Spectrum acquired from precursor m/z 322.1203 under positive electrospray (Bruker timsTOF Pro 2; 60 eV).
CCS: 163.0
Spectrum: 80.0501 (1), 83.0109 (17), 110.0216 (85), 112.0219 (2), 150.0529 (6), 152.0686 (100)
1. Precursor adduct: [M+H]+
2. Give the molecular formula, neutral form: C13H18F3N3OS
3. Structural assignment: CN(CCc1nccs1)C(=O)C1CCCN1CC(F)(F)F
